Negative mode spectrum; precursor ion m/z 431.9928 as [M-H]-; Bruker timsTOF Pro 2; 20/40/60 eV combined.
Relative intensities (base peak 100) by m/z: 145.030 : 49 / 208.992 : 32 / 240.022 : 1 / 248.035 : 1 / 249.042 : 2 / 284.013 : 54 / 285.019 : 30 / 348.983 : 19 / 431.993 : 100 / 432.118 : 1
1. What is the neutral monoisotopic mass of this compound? 432.9999
2. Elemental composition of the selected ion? C17H10ClF3NO5S-
3. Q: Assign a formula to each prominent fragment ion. 208.992 C9H5O4S-, 145.030 C9H5O2-
4. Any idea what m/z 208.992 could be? C9H5O4S-
5. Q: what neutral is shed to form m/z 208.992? C8H5ClF3NO
6. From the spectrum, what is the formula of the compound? C17H11ClF3NO5S
7. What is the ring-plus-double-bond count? 11
8. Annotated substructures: aniline nitrogen, sulfonamide, benzene ring, trifluoromethyl, aryl chloride
9. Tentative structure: O=c1ccc2cc(S(=O)(=O)Nc3cc(Cl)ccc3OCC(F)(F)F)ccc2o1
